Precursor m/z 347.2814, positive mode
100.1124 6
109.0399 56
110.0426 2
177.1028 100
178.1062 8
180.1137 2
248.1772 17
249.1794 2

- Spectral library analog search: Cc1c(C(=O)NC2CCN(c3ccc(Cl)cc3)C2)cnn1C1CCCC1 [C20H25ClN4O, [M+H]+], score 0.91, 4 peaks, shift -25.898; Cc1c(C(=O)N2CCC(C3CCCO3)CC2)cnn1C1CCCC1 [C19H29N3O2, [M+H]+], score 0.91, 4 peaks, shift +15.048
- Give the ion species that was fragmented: [M+H]+
- what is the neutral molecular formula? C20H34N4O
- SMILES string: Cc1c(C(=O)NCC(C)(C)N2CCCC(C)C2)cnn1C1CCCC1
- MS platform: Bruker timsTOF Pro 2
- Collision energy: 40 eV
- Collision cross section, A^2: 194.7
